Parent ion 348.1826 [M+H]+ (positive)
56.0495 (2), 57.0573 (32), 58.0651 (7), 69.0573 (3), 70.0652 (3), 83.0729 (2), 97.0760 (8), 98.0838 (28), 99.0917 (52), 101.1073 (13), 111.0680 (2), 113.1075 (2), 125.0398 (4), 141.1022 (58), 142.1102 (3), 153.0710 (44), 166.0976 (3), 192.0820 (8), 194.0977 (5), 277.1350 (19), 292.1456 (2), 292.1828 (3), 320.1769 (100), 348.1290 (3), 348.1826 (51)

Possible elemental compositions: C9H26FN7O4S (+0.6 ppm), C17H22FN5O2 (-1.2 ppm), C10H27F2N7S2 (+4.6 ppm); 20 CHNOPSFCl formulas within 5 ppm. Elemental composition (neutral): C17H22FN5O2. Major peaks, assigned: 141.1022 C7H13N2O+; 125.0398 C7H6FO+; 101.1073 C5H13N2+; 99.0917 C5H11N2+; 98.0838 C5H10N2+; 97.0760 C5H9N2+; 58.0651 C3H8N+; 57.0573 C3H7N+. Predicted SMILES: CCOc1ccc(-c2cn(CC(=O)N3CCN(C)CC3)nn2)cc1F. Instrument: Orbitrap ID-X. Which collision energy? 15% (normalized).
